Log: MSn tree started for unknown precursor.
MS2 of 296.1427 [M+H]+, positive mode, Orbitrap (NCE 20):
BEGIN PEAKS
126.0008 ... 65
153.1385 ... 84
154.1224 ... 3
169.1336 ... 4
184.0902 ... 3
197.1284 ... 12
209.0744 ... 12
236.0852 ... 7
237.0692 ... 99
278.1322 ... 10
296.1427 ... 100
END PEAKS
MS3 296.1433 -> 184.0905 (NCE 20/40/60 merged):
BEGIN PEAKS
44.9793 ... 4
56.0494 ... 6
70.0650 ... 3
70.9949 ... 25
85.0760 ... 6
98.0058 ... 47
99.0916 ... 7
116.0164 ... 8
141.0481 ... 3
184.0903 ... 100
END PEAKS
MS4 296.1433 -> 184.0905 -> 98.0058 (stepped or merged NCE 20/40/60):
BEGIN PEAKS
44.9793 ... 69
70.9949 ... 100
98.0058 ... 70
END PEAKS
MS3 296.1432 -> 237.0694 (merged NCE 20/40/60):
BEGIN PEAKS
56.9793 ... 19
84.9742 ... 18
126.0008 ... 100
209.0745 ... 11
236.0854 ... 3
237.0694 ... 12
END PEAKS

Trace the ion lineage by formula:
C14H22N3O2S+ -(C3H9N)-> C11H13N2O2S+
1. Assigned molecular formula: C14H21N3O2S
2. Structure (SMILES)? CCCNC(=O)C1CCCN(C(=O)c2csnc2C)C1
3. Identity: 1-(3-methyl-1,2-thiazole-4-carbonyl)-N-propylpiperidine-3-carboxamide
